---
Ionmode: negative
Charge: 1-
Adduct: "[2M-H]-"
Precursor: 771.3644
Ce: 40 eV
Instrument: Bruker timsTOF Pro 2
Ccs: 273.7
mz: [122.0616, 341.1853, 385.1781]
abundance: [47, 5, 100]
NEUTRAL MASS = 386.1842
PRECURSOR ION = C42H51N4O10-
FORMULA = C21H26N2O5
RDBE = 10
SMILES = COc1cc2c(cc1OC)C(CC(=O)O)N(Cc1noc3c1CCCC3)CC2
